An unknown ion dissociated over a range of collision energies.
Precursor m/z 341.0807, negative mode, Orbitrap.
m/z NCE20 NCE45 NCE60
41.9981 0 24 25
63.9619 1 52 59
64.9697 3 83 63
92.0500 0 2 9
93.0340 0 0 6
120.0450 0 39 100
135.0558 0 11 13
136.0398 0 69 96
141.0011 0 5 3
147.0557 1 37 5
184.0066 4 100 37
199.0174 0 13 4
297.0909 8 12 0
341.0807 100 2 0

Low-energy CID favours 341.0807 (C14H17N2O6S-), whereas high-energy CID favours 120.0450 (C7H6NO-).
Adduct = [M-H]-
Formula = C14H18N2O6S
Smiles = C(N)(=O)c1ccc(S(=O)(=O)N2CCC(OC)(C(=O)O)CC2)cc1
